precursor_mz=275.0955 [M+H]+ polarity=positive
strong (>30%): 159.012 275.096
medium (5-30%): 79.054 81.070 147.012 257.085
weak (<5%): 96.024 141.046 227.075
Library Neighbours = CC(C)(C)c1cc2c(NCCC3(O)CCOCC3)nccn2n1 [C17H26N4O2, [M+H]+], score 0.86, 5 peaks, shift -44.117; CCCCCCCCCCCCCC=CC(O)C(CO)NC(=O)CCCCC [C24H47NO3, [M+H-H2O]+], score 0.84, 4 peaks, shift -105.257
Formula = C12H16ClFN2O2
Smiles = OC1(CCNc2c(F)cncc2Cl)CCOCC1
Instrument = Orbitrap ID-X
Collision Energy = stepped or merged NCE 20/30/45/60
